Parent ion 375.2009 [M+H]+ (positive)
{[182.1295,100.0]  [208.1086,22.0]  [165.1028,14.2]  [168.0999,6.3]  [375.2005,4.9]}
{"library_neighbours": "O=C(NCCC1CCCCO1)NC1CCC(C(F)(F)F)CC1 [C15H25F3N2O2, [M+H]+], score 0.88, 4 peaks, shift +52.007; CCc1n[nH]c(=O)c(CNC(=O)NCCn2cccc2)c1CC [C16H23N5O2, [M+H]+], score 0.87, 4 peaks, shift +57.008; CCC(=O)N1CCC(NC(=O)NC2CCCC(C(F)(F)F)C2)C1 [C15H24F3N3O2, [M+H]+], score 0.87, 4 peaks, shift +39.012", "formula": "C17H25F3N4O2", "precursor_ion": "C17H26F3N4O2+", "smiles": "CCc1n[nH]c(=O)c(CNC(=O)NC2CCC(C(F)(F)F)CC2)c1CC", "instrument": "Bruker timsTOF Pro 2", "collision_energy": "20 eV", "ccs": "192.6"}
